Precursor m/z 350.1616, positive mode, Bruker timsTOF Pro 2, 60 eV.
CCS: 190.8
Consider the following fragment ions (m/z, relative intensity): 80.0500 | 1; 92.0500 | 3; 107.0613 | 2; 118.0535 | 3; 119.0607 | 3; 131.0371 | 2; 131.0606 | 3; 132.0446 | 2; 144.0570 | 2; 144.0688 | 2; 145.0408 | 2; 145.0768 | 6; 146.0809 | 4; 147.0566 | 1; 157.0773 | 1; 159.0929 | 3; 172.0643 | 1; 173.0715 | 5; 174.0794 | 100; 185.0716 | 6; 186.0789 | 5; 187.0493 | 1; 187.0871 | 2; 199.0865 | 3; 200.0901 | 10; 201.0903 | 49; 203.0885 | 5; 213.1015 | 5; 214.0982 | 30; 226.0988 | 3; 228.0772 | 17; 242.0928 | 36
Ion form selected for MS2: [M+H]+. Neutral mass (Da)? 349.1539. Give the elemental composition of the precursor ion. C19H20N5O2+. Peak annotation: 242.0928 C13H12N3O2+, 228.0772 C12H10N3O2+, 214.0982 C12H12N3O+. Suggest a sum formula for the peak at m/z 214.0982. C12H12N3O+. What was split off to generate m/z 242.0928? C6H8N2. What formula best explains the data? C19H19N5O2. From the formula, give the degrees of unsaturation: 13. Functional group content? amide, benzene ring, pyrimidine, alkyne. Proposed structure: C1(CCC#C)(CCC(=O)Nc2ccc3nc4n(c(=O)c3c2)CCC4)N=N1.
